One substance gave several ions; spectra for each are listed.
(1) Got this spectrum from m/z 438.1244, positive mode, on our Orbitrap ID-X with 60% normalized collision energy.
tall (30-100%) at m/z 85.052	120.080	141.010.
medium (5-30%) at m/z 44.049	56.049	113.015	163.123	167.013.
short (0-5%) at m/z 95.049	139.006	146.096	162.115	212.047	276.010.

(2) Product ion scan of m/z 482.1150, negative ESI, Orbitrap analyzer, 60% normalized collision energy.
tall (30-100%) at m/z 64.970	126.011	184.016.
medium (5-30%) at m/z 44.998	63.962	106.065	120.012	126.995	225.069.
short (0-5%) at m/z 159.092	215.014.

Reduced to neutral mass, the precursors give 437.1171 from 438.1244 as [M+H]+; 437.1168 from 482.1150 as [M+HCOO]-.
{"formula": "C20H24ClN3O4S", "fragments": "from the [M+HCOO]- precursor, 126.995 C6H4ClO-, 64.970 HO2S-, 63.962 O2S-", "smiles": "O=C(COc1ccc(Cl)cc1)NCCS(=O)(=O)N1CCN(c2ccccc2)CC1"}
